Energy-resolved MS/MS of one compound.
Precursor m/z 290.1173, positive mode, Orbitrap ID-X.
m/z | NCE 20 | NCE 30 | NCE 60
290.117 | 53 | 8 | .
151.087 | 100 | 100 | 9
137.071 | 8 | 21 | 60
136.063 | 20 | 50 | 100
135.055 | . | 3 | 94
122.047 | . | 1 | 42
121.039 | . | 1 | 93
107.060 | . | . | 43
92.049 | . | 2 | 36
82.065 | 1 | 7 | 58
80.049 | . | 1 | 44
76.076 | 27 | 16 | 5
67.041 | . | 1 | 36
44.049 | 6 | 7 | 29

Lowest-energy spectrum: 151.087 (C8H11N2O+) on top. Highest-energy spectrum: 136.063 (C7H8N2O+) on top.
Adduct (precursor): [M+H]+. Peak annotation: 151.087 C8H11N2O+; 137.071 C7H9N2O+; 136.063 C7H8N2O+; 135.055 C7H7N2O+; 122.047 C6H6N2O+; 121.039 C6H5N2O+; 107.060 C6H7N2+; 92.049 C6H6N+. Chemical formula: C11H19N3O4S. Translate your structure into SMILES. CCNS(=O)(=O)c1cc(OC)ncc1NCCOC. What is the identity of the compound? N-ethyl-2-methoxy-5-[(2-methoxyethyl)amino]pyridine-4-sulfonamide.
